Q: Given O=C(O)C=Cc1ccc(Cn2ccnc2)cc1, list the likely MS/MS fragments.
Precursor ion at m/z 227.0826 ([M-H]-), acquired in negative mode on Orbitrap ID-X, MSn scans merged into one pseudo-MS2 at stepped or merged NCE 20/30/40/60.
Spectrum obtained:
Minor [<5%]	103.055 [C8H7-]
Intermediate [5-30%]	227.082 [C13H11N2O2-]
Dominant [>30%]	67.030 [C3H3N2-], 183.092 [C12H11N2-]
